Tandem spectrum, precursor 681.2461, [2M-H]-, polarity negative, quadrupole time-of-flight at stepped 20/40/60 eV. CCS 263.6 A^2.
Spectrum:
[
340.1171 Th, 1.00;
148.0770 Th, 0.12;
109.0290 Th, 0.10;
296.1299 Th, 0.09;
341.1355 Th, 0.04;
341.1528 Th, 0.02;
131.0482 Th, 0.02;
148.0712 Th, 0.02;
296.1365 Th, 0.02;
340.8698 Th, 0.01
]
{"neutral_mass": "341.1263", "formula": "C19H19NO5", "smiles": "O=C(CCc1ccccc1C(=O)O)NCC1COc2ccccc2O1"}
